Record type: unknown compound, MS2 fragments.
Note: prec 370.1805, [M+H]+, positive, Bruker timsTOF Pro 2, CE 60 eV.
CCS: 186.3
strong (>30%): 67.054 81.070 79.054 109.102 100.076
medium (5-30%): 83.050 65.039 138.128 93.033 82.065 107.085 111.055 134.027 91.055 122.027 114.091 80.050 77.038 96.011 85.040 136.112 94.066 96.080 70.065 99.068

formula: C17H27N3O4S
smiles: C1(CN(CC2CCC(c3nc(C)no3)O2)S(C)(=O)=O)CCC2CC2C1
